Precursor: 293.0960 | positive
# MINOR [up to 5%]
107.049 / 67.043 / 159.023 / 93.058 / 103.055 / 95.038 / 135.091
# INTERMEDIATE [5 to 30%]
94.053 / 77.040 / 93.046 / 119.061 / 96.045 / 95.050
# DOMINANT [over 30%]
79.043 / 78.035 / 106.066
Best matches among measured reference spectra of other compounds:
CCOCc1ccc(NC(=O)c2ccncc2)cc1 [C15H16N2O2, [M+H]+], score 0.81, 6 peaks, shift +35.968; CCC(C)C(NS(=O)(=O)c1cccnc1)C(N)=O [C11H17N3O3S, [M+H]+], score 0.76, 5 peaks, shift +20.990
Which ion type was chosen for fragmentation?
[M+H]+
Which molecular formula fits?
C14H16N2O3S
What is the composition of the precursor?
C14H17N2O3S+
Which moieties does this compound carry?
sulfonamide; benzene ring; pyridine
Propose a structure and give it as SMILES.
CC(CNS(=O)(=O)c1cccnc1)Oc1ccccc1
MS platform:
Bruker timsTOF Pro 2
CE:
60 eV
CCS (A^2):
160.6
